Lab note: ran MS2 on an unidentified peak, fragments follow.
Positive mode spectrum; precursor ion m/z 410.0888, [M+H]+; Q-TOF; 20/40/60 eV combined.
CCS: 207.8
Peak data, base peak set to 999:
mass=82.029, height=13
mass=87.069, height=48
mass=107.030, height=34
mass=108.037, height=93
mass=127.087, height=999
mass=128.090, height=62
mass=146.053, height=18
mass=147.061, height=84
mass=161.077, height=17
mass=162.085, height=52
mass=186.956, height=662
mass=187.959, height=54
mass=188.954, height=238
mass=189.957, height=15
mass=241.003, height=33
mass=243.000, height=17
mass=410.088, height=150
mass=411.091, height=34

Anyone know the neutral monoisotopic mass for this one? 409.0801. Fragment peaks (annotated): 241.003 C11H11BrF+; 186.956 C7H5BrF+; 162.085 C11H11F+; 127.087 C6H11N2O+. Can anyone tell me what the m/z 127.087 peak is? C6H11N2O+. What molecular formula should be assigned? C18H21BrFN3O2. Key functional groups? amide; tertiary amine; benzene ring; aryl fluoride; aryl bromide. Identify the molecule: N-[1-(3-bromo-5-fluorophenyl)-2-cyclopropylethyl]-5-[(dimethylamino)methyl]-1,2-oxazole-3-carboxamide. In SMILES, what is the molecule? CN(C)Cc1cc(C(=O)NC(CC2CC2)c2cc(F)cc(Br)c2)no1.
